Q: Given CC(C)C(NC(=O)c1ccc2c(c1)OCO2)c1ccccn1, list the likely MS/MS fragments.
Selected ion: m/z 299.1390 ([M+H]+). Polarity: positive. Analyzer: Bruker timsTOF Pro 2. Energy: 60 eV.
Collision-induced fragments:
strong (>30%): 121.0290 149.0239
medium (5-30%): 65.0395 92.0501 93.0578 118.0656
weak (<5%): 106.0657 134.0970
